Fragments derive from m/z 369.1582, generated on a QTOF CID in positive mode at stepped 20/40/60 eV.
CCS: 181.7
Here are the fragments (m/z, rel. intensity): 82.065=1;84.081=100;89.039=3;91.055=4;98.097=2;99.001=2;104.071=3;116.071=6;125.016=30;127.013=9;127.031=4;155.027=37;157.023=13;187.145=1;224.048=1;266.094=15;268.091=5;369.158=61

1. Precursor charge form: [M+H]+
2. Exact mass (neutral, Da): 368.1503
3. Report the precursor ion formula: C18H26ClN2O4+
4. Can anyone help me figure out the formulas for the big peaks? 266.094 C14H17ClNO2+, 155.027 C8H8ClO+, 127.031 C7H8Cl+, 125.016 C7H6Cl+, 116.071 C5H10NO2+, 104.071 C4H10NO2+, 91.055 C7H7+, 84.081 C5H10N+
5. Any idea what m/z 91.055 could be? C7H7+
6. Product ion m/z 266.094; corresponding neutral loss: C4H9NO2
7. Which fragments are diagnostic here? 125.016 = chlorobenzyl, 91.055 = benzyl/tropylium, 84.081 = tetrahydropyridinium (piperidine type)
8. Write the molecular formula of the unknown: C18H25ClN2O4
9. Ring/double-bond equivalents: 7
10. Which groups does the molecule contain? carboxylic acid; amide; methoxy; tertiary amine; benzene ring; piperidine; aryl chloride
11. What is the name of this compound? 2-({1-[2-(5-chloro-2-methoxyphenyl)acetyl]piperidin-4-yl}(ethyl)amino)acetic acid
12. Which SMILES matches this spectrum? CCN(CC(=O)O)C1CCN(C(=O)Cc2cc(Cl)ccc2OC)CC1
